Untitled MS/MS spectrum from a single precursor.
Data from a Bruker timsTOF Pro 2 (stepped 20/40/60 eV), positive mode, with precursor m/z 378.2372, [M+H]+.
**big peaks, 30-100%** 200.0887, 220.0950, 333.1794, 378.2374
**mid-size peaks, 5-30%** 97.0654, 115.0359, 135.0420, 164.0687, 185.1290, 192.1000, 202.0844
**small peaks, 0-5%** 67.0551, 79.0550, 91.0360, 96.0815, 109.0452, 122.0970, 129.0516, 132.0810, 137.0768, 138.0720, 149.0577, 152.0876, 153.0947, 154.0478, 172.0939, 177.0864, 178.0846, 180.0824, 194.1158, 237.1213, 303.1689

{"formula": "C18H30F3N3O2", "smiles": "CN(C)C1(CNC(=O)N2CCC(C(F)(F)F)C3(CCC3)C2)CCOCC1"}
